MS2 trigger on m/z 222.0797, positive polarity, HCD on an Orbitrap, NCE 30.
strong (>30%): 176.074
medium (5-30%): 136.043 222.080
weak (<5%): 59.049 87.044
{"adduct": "[M+H]+", "formula": "C8H15NO4S", "fragments": "176.074 C7H14NO2S+; 136.043 C4H10NO2S+; 59.049 C3H7O+", "groups": "carboxylic acid, sulfone, tertiary amine", "smiles": "N1(C(C)(C)C(=O)O)CCS(=O)(=O)CC1"}
